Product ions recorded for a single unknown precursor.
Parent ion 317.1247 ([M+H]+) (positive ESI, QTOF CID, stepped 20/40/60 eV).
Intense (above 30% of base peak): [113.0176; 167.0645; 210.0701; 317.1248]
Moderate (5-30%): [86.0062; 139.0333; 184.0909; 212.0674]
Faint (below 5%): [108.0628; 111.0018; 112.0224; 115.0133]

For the [M+H]+ case the neutral comes to 317.1247 - 1.0073 = 316.1174 Da.
50 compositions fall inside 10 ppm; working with C13H18F2N4OS (+1.5 ppm; RDBE 6).
How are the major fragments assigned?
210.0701 C9H12N3OS+, loss of C4H7F2N
108.0628 C4H8F2N+, loss of C9H11N3OS
86.0062 C3H4NS+, loss of C10H15F2N3O
Hence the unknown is N1(c2nccs2)CCC(NC(=O)NC2CC(F)(F)C2)CC1, corresponding to C13H18F2N4OS.
